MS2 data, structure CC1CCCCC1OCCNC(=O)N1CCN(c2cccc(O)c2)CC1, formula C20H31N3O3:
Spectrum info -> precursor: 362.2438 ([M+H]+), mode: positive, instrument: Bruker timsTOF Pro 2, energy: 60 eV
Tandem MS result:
**strong [30-100%]** 136.0763 [C8H10NO+]
**medium [5-30%]** 120.0451 [C7H6NO+]	134.0607 [C8H8NO+]	162.0924 [C10H12NO+]	177.1026 [C10H13N2O+]	179.1185 [C10H15N2O+]
**weak [0-5%]** 91.0550 [C7H7+]	93.0346 [C6H5O+]	94.0419	108.0813 [C7H10N+]	113.0716 [C5H9N2O+]	118.0652 [C8H8N+]	122.0609 [C7H8NO+]	135.0698 [C8H9NO+]	146.0610 [C9H8NO+]	148.0754 [C9H10NO+]
CCS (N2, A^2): 199.3
